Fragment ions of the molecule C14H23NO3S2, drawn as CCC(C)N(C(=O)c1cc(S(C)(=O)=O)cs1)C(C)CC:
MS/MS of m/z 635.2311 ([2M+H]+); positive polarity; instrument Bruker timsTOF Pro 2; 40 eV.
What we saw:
187.983 | 2
205.994 | 15
262.057 | 80
264.052 | 5
318.119 | 100
CCS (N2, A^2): 236.6
